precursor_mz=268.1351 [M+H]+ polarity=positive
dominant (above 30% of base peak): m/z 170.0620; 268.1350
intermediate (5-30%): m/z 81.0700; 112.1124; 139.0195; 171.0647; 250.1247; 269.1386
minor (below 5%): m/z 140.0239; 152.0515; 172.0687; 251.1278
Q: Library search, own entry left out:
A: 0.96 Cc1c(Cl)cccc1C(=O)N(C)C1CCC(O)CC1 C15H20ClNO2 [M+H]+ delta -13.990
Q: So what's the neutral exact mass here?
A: 267.1271
Q: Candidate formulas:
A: C7H18FN7OS (+0.2 ppm), C14H18FNO3 (+2.8 ppm), C11H23Cl2N3 (+3.4 ppm), C14H21NO2S (-5.5 ppm); 16 CHNOPSFCl formulas within 10 ppm
Q: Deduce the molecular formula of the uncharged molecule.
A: C14H18FNO3
Q: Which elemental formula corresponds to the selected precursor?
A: C14H19FNO3+
Q: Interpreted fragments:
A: 250.1247 C14H17FNO2+, 170.0620 C8H9FNO2+, 139.0195 C7H4FO2+, 112.1124 C7H14N+, 81.0700 C6H9+
Q: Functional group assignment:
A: amide; phenol; alcohol; benzene ring; aryl fluoride
Q: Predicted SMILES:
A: CN(C(=O)c1ccc(O)cc1F)C1CCC(O)CC1
Q: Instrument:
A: Bruker timsTOF Pro 2
Q: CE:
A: 20 eV
Q: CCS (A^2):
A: 160.8
